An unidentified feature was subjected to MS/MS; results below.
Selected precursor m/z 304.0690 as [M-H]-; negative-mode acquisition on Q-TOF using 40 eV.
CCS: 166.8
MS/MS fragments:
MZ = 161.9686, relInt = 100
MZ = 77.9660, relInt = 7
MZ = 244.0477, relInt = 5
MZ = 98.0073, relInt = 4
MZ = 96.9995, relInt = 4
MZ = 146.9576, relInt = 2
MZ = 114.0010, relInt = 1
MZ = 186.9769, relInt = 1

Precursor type [M-H]-; M(neutral) = 304.0690 + 1.0073 = 305.0763 Da.
My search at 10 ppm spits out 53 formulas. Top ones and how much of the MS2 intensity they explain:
C11H17FN3O2PS -0.1 ppm, 99%
C10H19ClF2NO3P +1.2 ppm, 99%
C12H19NO4S2 +2.4 ppm, 100%
C9H17F2NO6S +5.9 ppm, 100%
Rather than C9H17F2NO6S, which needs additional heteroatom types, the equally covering C12H19NO4S2 is selected (+2.4 ppm, RDBE 4).
Product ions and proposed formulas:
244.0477 C10H14NO2S2-, loss of acetic acid (C2H4O2)
161.9686 C4H4NO2S2-, loss of C8H14O2
77.9660 NO2S-, loss of C12H18O2S
Annotation: CC(C)(C)CC(CC(=O)O)NS(=O)(=O)c1ccsc1, C12H19NO4S2
